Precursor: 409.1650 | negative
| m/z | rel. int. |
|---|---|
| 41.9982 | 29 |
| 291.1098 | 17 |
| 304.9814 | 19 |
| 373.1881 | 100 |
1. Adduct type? [M+Cl]-
2. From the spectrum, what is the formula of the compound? C19H26N4O4
3. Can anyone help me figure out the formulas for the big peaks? 373.1881 C19H25N4O4-; 41.9982 CNO-
4. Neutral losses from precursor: ClH (hydrogen chloride) to 373.1881
5. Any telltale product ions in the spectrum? 41.9982 = cyanate
6. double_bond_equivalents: 9
7. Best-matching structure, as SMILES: COc1ccccc1N1CCC(NC(=O)CN2C(=O)NC(C)(C)C2=O)CC1
8. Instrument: Orbitrap ID-X, MSn scans merged into one pseudo-MS2
9. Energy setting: merged NCE 15/20/40/60
